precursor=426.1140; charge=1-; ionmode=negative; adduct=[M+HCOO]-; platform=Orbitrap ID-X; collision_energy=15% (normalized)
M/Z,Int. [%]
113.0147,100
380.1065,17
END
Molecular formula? C17H20FN3O4S
Proposed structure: COc1cccc(S(=O)(=O)NC2CCC(Oc3ncc(F)cn3)CC2)c1
